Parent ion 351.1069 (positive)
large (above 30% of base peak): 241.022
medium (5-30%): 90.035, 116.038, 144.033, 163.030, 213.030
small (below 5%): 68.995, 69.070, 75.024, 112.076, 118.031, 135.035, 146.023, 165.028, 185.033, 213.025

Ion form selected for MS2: [M+H]+
Candidate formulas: C11H16F6N4S (-1.0 ppm), C16H13F3N4O2 (+1.6 ppm), C12H21F3O6S (-4.2 ppm), C9H18F3N4O5P (+8.4 ppm); 111 CHNOPSFCl formulas within 10 ppm
Suggest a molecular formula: C16H13F3N4O2
What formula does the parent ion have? C16H14F3N4O2+
SMILES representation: FC(F)(F)c1nc(-c2ccc(-c3nc(C4CCCC4)no3)cc2)no1
Structure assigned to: 3-cyclopentyl-5-{4-[5-(trifluoromethyl)-1,2,4-oxadiazol-3-yl]phenyl}-1,2,4-oxadiazole
MS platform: Bruker timsTOF Pro 2
Energy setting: 40 eV
Collision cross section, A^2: 184.3
